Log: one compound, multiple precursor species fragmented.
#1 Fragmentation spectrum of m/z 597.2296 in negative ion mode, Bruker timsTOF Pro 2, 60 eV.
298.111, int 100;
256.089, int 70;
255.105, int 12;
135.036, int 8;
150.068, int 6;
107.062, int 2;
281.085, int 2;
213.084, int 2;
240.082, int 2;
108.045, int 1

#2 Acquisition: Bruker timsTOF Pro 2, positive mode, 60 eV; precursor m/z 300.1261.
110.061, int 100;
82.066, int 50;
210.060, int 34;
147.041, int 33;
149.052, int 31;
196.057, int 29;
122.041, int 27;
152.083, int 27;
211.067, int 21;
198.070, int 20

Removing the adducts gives 299.1184 from 597.2296 as [2M-H]-, 299.1188 from 300.1261 as [M+H]+.
{"formula": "C15H14FN5O", "fragments": "from the [M+H]+ precursor, 152.083 C7H10N3O+; 149.052 C8H6FN2+; 122.041 C7H5FN+", "smiles": "c1(C2CCN(c3ccc(F)cc3C#N)C2)cc(O)nc(N)n1"}
